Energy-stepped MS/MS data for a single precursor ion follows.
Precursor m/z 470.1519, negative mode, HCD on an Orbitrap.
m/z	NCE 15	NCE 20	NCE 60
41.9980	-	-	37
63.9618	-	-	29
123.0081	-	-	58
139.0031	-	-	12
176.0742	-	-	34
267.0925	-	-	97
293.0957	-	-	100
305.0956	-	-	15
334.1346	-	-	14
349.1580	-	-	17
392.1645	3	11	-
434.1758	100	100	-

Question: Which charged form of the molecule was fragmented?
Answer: [M+Cl]-
Question: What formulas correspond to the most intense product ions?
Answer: 434.1758 C21H28N3O5S-; 392.1645 C19H26N3O4S-; 63.9618 O2S-; 41.9980 CNO-
Question: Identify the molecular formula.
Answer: C21H29N3O5S
Question: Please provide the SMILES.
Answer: CCc1noc(NC(C)=O)c1-c1ccc(OC)c(S(=O)(=O)NC2CCCCCC2)c1
Question: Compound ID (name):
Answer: N-{4-[3-(CYCLOHEPTYLSULFAMOYL)-4-METHOXYPHENYL]-3-ETHYL-1,2-OXAZOL-5-YL}ACETAMIDE
